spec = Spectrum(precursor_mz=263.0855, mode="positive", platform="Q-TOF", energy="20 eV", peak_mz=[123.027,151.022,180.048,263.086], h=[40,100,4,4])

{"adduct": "[M+H]+", "candidate_formulas": "C13H14N2O2S (+2.4 ppm), C8H9F3N6O (-2.9 ppm), C11H19O3PS (-3.9 ppm), C12H19ClO2S (-4.6 ppm), C5H13ClF2N6O2 (+9.8 ppm); 33 CHNOPSFCl formulas within 10 ppm", "formula": "C13H14N2O2S", "fragments": "180.048 C9H10NOS+; 151.022 C8H7OS+; 123.027 C7H7S+", "smiles": "Cc1cc(CNC(=O)c2sccc2C2CC2)no1", "name": "3-cyclopropyl-N-[(5-methyl-1,2-oxazol-3-yl)methyl]thiophene-2-carboxamide"}
